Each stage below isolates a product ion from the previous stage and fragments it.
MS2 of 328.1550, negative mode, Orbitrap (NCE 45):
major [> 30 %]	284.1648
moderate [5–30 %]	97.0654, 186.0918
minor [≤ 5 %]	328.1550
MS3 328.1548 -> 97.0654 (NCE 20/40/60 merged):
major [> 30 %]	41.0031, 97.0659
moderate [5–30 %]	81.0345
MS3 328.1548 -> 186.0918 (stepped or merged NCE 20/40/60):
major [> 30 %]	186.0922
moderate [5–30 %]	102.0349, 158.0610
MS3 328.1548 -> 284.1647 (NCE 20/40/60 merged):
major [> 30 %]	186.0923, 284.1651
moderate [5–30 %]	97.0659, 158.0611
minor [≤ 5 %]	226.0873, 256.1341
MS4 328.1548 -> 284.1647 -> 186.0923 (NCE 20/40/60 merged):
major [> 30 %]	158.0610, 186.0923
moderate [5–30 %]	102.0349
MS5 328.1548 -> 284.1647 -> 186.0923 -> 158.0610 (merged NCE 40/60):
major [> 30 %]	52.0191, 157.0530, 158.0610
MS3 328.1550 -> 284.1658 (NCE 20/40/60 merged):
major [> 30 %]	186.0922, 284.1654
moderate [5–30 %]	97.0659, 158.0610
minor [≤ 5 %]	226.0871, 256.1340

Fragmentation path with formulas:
C19H22NO4- -(C13H13NO3)-> C6H9O-
C19H22NO4- -(C7H10O3)-> C12H12NO-
C19H22NO4- -(CO2)-> C18H22NO2- -(C6H10O)-> C12H12NO- -(C2H4)-> C10H8NO-
- Anyone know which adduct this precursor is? [M-H]-
- Composition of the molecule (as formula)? C19H23NO4
- Write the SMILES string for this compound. CC(C)(CC(=O)O)CC(=O)Nc1ccc2oc3c(c2c1)CCCC3
